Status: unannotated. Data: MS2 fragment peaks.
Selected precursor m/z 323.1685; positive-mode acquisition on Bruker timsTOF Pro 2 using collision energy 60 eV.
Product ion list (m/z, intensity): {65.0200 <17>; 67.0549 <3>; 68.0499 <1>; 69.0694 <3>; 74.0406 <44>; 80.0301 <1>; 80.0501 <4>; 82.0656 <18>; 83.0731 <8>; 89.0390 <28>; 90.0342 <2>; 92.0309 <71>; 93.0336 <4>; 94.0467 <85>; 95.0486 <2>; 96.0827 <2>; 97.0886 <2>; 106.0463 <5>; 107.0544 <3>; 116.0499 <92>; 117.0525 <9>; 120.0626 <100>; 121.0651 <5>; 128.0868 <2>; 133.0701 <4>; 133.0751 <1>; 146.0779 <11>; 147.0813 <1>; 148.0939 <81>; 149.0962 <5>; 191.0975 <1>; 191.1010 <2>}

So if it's [M+H]+, the molecule itself is 323.1685 - 1.0073 = 322.1612 Da.
Candidates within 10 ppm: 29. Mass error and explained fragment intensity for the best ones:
C13H21F3N4O2 -1.4 ppm, 77%
C16H20F2N4O +2.2 ppm, 98%
C9H17F3N10 +7.0 ppm, 80%
C13H24F2N4OS -8.3 ppm, 78%
C16H20F2N4O accounts for the largest share of fragment intensity and is selected (+2.2 ppm, RDBE 8).
Identify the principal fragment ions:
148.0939 C7H12F2N+, loss of C9H9N3O
120.0626 C5H8F2N+, loss of C11H13N3O
116.0499 C8H6N+, loss of C8H15F2N3O
94.0467 C3H6F2N+, loss of C13H15N3O
92.0309 C3H4F2N+, loss of C13H17N3O
89.0390 C7H5+, loss of C9H16F2N4O
74.0406 C3H5FN+, loss of C13H16FN3O
Which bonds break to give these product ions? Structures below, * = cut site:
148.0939 *C1CCN(CC(F)F)CC1
116.0499 *Cc1cccc(C#N)c1
89.0390 *Cc1cccc(*)c1
Pretty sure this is N#Cc1cccc(CNC(=O)NC2CCN(CC(F)F)CC2)c1 - formula checks out as C16H20F2N4O.
